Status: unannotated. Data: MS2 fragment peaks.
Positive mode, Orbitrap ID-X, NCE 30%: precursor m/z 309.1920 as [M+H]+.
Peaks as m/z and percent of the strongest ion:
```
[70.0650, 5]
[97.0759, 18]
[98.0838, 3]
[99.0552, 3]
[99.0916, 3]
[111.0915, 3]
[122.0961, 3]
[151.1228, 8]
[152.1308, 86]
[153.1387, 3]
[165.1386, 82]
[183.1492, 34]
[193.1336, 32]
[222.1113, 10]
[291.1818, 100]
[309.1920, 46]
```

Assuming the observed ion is [M+H]+, M is 309.1920 - 1.0073 = 308.1847 Da.
7 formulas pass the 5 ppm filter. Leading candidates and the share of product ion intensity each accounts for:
C13H26F2N4S +0.3 ppm, 55%
C15H24N4O3 -0.4 ppm, 100%
C9H25N8O2P +3.0 ppm, 66%
C15H24N4O3 (-0.4 ppm, RDBE 6) gives the best fit to the product ions.
Key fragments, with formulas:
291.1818 C15H23N4O2+, loss of water (H2O)
193.1336 C11H17N2O+, loss of C4H8N2O2
183.1492 C10H19N2O+, loss of C5H6N2O2
165.1386 C10H17N2+, loss of C5H8N2O3
152.1308 C9H16N2+, loss of C6H9N2O3
The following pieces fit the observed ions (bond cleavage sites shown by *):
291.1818 *C(CN1CCN(CC(=O)Nc2cc(C)on2)CC1)C1CC1
193.1336 *C(=O)CN1CCN(CC(*)C2CC2)CC1
183.1492 *CN1CCN(CC(O)C2CC2)CC1
165.1386 *CN1CCN(CC(*)C2CC2)CC1
The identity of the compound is Cc1cc(NC(=O)CN2CCN(CC(O)C3CC3)CC2)no1, formula C15H24N4O3.
